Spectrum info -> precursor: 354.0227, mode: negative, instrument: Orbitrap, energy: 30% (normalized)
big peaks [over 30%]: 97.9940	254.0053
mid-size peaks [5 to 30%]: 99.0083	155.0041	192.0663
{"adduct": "[M-H]-", "candidate_formulas": "C13H13N3O5S2 (+0.9 ppm), C11H14ClNO10 (-1.8 ppm), C12H15ClFNO6S (+2.0 ppm); 63 CHNOPSFCl formulas within 5 ppm", "formula": "C13H13N3O5S2", "class": "Benzenesulfonamides", "groups": "carboxylic acid, amide, sulfonamide, benzene ring, thiazole", "smiles": "c1(NC(=O)CCC(=O)O)ccc(S(=O)(=O)Nc2nccs2)cc1", "name": "succinylsulfathiazole"}
